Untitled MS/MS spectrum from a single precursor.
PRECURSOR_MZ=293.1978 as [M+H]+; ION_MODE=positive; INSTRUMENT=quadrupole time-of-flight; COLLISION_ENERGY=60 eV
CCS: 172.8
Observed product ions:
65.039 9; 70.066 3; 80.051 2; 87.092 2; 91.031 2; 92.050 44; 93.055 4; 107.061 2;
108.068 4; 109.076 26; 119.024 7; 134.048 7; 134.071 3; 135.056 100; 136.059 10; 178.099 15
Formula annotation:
C15H24N4O2
Predicted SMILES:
Cc1cc(NC(=O)NCCN2CCOCC2(C)C)ccn1
